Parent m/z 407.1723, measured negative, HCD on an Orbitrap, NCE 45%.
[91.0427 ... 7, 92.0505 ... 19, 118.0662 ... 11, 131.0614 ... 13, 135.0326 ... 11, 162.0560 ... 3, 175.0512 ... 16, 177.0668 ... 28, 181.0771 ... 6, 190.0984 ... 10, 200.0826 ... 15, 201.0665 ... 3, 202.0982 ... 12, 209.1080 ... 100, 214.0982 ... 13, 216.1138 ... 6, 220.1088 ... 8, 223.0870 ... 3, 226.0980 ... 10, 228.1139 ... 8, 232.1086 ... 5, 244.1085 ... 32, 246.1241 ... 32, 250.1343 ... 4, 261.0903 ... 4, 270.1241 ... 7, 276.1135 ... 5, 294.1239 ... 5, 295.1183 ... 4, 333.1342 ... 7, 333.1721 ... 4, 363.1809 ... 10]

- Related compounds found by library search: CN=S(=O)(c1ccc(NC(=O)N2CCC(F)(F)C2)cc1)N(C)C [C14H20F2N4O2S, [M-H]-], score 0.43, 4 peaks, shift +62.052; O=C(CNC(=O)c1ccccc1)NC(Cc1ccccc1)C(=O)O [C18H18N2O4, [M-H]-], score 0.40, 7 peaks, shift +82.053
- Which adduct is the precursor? [M-H]-
- Formula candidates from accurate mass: C22H24N4O4 (-0.4 ppm), C19H28ClF3N2O2 (+1.1 ppm), C16H25N8O3P (+2.1 ppm), C19H33FO4S2 (-2.1 ppm), C11H26F2N6O8 (+3.8 ppm); 63 CHNOPSFCl formulas within 5 ppm
- State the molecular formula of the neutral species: C22H24N4O4
- Give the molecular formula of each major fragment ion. 246.1241 C13H16N3O2-, 244.1085 C13H14N3O2-, 200.0826 C11H10N3O-, 131.0614 C8H7N2-, 92.0505 C6H6N-
- Into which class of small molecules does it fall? Pyridopyrimidines
- Output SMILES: CC(Nc1ccccc1C(=O)O)c1cc(C)cn2c(=O)cc(N3CCOCC3)nc12
